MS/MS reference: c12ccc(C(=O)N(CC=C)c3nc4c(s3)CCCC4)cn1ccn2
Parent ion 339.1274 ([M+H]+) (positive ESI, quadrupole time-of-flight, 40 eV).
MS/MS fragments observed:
mass | 339.128 | 298.089 | 297.081 | 272.085 | 270.057 | 265.109 | 205.080 | 204.023 | 160.051 | 145.040 | 140.053 | 118.053
relative abundance | 35 | 273 | 151 | 41 | 110 | 68 | 32 | 71 | 41 | 40 | 42 | 999
ion | C18H19N4OS+ | C15H14N4OS+ | C15H13N4OS+ | - | C13H10N4OS+ | - | C11H13N2S+ | - | C8H6N3O+ | C8H5N2O+ | C7H10NS+ | C7H6N2+
CCS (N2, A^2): 182.1
